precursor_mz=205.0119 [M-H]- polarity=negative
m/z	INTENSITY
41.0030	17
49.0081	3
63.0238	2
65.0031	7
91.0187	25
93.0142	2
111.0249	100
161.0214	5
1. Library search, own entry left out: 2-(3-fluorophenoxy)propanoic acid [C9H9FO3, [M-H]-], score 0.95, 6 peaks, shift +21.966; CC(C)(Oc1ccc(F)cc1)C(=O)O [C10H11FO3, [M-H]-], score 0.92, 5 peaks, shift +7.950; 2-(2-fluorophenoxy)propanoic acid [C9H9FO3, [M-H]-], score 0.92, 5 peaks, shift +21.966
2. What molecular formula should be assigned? C8H5F3O3
3. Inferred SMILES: O=C(O)c1c(F)cccc1OC(F)F
4. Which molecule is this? 2-(difluoromethoxy)-6-fluorobenzoic acid
5. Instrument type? Orbitrap ID-X, MSn scans merged into one pseudo-MS2
6. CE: NCE 15/20/40/60 merged
